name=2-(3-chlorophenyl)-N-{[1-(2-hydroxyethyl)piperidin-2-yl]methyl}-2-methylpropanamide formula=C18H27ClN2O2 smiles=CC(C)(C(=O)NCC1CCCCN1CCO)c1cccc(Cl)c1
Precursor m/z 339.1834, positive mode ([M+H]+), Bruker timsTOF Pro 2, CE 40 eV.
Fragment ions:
{"data": {"153.047": [100, "C9H10Cl+"], "142.123": [43, "C8H16NO+"], "125.016": [25, "C7H6Cl+"], "81.071": [17, "C6H9+"], "339.184": [14, "C18H28ClN2O2+"], "74.061": [6, "C3H8NO+"], "88.076": [6, "C4H10NO+"], "79.055": [5, "C6H7+"], "124.113": [5, "C8H14N+"], "98.097": [4, "C6H12N+"], "321.173": [4, "C18H26ClN2O+"], "128.108": [4, "C7H14NO+"], "100.076": [3, "C5H10NO+"]}}
CCS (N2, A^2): 181.0
